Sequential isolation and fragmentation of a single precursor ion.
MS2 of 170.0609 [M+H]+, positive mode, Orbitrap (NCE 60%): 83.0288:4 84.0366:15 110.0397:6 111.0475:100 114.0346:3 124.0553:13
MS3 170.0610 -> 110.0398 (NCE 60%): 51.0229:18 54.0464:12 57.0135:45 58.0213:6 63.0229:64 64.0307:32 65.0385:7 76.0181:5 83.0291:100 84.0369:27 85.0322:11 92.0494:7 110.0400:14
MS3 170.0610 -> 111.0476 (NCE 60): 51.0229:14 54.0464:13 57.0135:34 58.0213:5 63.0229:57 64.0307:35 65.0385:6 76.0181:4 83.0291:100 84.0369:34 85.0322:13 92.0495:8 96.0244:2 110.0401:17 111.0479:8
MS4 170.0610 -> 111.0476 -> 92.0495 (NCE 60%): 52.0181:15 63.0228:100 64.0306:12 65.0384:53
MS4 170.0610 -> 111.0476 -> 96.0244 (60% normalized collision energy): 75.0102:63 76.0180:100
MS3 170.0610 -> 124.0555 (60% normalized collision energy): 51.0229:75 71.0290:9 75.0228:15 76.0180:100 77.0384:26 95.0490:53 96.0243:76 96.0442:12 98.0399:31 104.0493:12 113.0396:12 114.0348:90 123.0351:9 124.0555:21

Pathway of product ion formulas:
C8H9FNO2+ -(C2H4O2)-> C6H5FN+
C8H9FNO2+ -(C2H3O2)-> C6H6FN+ -(F)-> C6H6N+
C8H9FNO2+ -(C2H3O2)-> C6H6FN+ -(CH3)-> C5H3FN+
C8H9FNO2+ -(CH2O2)-> C7H7FN+
Q: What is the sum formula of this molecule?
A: C8H8FNO2
Q: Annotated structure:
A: O=C(O)CCc1cncc(F)c1
